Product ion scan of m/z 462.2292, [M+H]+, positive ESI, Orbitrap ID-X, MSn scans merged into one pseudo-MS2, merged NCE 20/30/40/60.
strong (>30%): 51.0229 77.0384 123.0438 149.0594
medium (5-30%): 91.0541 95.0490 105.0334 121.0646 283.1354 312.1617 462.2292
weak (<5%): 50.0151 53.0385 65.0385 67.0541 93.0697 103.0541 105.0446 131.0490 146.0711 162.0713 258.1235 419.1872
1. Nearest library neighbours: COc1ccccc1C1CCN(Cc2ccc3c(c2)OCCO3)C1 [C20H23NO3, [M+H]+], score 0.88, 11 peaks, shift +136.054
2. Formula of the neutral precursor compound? C26H28FN5O2
3. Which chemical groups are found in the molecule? tertiary amine; aniline nitrogen; benzene ring; piperazine; pyrimidine; aryl fluoride
4. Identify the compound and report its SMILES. Fc1ccccc1N1CCN(c2ncc3c(n2)CCN(Cc2ccc4c(c2)OCCO4)C3)CC1
